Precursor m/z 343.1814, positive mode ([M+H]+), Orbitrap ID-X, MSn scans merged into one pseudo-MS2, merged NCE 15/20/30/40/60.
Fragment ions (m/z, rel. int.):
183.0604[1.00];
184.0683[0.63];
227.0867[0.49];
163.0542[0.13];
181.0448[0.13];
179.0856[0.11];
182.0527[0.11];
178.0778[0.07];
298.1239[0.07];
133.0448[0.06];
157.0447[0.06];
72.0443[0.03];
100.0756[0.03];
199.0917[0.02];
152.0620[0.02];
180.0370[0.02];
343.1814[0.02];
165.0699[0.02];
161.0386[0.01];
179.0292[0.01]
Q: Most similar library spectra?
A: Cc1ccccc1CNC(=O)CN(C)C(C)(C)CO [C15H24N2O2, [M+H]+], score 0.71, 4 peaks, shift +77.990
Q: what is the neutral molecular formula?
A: C20H23FN2O2
Q: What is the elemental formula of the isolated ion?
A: C20H24FN2O2+
Q: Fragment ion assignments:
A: 227.0867 C15H12FO+, 184.0683 C13H9F+, 183.0604 C13H8F+, 182.0527 C13H7F+, 181.0448 C13H6F+, 179.0856 C14H11+, 178.0778 C14H10+, 163.0542 C13H7+
Q: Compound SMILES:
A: Cc1ccc(-c2ccc(C(=O)NCCC(=O)N(C)C)c(F)c2)cc1C
